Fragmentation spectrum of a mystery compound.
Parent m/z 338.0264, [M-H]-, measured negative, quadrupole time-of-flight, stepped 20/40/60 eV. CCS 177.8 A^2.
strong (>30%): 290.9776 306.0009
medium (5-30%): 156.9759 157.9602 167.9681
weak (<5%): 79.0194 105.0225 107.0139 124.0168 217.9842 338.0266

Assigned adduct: [M-H]-. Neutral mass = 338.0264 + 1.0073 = 339.0337 Da.
formula_candidates=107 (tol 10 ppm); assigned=C15H14ClNO4S; error=+1.4 ppm; rdbe=9
Interpretation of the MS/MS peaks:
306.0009 C14H9ClNO3S-, loss of methanol (CH4O)
290.9776 C13H6ClNO3S-, loss of C2H7O
167.9681 C7H3ClNS-, loss of C8H10O4
Match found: C15H14ClNO4S / COC(=O)Cc1occc1C(=O)Nc1ccc(SC)c(Cl)c1
